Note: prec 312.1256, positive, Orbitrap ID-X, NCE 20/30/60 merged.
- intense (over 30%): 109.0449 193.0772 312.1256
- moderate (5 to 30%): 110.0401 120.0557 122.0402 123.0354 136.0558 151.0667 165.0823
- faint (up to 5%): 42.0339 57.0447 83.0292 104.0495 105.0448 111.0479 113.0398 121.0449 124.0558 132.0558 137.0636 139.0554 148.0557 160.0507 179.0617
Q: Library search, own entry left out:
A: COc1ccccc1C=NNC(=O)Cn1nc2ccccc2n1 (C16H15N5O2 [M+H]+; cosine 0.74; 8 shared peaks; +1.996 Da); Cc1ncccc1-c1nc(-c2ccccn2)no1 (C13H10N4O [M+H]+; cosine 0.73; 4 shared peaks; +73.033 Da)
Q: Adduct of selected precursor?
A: [M+H]+
Q: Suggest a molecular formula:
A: C16H14FN5O
Q: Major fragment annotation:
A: 193.0772 C10H10FN2O+, 165.0823 C9H10FN2+, 151.0667 C8H8FN2+, 136.0558 C8H7FN+, 122.0402 C7H5FN+, 121.0449 C8H6F+, 120.0557 C6H6N3+, 109.0449 C7H6F+
Q: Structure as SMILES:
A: c1(C(C)=NNC(=O)Cn2nc3ccccc3n2)ccc(F)cc1
